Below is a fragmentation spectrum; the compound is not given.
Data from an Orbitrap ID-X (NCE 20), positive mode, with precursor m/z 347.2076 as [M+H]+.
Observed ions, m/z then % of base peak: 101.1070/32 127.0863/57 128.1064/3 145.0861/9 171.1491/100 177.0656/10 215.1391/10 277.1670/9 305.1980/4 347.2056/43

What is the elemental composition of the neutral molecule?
C18H26N4O3
Predicted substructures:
amide, urea, benzene ring
Putative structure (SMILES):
CC(=O)Nc1cccc(NC(=O)N2CCCN(C(=O)C(C)C)CC2)c1
